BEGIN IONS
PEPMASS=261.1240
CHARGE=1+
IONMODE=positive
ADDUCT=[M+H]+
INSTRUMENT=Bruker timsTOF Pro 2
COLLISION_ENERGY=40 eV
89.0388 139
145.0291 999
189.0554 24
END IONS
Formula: C14H16N2O3
Smiles: NCC1CN(C(=O)c2cc3ccccc3o2)CCO1
